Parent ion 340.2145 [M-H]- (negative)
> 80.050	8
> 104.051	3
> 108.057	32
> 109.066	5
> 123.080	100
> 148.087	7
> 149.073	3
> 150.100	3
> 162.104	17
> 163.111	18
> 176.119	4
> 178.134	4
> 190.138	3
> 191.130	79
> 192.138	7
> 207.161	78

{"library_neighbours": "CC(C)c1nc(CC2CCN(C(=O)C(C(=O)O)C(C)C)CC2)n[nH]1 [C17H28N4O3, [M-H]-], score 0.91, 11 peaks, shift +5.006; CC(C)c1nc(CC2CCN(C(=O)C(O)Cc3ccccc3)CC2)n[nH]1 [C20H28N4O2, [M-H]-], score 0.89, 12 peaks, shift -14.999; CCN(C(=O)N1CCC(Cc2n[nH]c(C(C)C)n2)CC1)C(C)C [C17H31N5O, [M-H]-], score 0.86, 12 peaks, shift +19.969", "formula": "C19H27N5O", "groups": "amide, pyridine, piperidine", "smiles": "CC(C)c1nc(CC2CCN(C(=O)CCc3ccncc3)CC2)n[nH]1", "name": "1-(4-{[5-(propan-2-yl)-1H-1,2,4-triazol-3-yl]methyl}piperidin-1-yl)-3-(pyridin-4-yl)propan-1-one", "instrument": "Bruker timsTOF Pro 2", "collision_energy": "60 eV", "ccs": "191.6"}
